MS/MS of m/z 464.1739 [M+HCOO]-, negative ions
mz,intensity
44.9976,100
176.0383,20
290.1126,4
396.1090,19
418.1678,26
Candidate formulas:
C23H22FN5O2 (-0.1 ppm), C14H33N3O7S2 (-0.7 ppm), C14H31ClFN5O4S (-2.9 ppm); 64 CHNOPSFCl formulas within 5 ppm
What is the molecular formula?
C23H22FN5O2
Annotation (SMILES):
O=C(NCCCn1ccnc1)c1nn(-c2ccc(F)cc2)cc1OCc1ccccc1
Instrument:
Orbitrap ID-X
Collision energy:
stepped or merged NCE 15/20/60
